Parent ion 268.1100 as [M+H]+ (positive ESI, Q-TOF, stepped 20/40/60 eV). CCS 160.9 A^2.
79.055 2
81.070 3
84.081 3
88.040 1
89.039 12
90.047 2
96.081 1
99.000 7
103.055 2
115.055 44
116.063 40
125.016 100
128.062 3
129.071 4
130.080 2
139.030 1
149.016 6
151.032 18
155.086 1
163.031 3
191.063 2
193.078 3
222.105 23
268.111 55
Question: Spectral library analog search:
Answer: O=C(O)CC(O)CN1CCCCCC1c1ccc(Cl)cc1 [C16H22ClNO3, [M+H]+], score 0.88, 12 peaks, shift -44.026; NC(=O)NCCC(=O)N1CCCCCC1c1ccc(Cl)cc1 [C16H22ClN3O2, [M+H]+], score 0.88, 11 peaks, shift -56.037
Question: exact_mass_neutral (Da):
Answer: 267.1026
Question: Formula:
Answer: C14H18ClNO2
Question: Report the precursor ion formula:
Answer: C14H19ClNO2+
Question: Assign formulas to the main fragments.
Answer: 222.105 C13H17ClN+, 151.032 C9H8Cl+, 149.016 C9H6Cl+, 129.071 C10H9+, 125.016 C7H6Cl+, 116.063 C9H8+, 115.055 C9H7+, 89.039 C7H5+
Question: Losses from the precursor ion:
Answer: CH2O2 (formic acid (or H2O + CO)) to 222.105
Question: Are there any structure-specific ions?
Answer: 125.016 = chlorobenzyl
Question: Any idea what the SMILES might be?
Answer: O=C(O)CN1CCCCCC1c1ccc(Cl)cc1
Question: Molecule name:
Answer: 2-[2-(4-chlorophenyl)azepan-1-yl]acetic acid
